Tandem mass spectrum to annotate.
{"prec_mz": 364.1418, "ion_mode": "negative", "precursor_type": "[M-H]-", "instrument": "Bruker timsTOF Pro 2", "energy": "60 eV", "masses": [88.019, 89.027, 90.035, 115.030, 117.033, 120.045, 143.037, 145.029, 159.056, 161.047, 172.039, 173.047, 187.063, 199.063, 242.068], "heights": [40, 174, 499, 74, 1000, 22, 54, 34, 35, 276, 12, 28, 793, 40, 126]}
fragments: 242.068 C11H8N5O2-, 199.063 C10H7N4O-, 187.063 C9H7N4O-, 161.047 C7H5N4O-, 143.037 C7H3N4-, 117.033 C8H5O-, 90.035 C6H4N-, 89.027 C6H3N-
formula: C19H19N5O3
rdbe: 13
smiles: COc1ccc(CN2CCC(NC(=O)c3ccc4[nH]nnc4c3)C2=O)cc1
name: N-{1-[(4-methoxyphenyl)methyl]-2-oxopyrrolidin-3-yl}-1H-1,2,3-benzotriazole-5-carboxamide
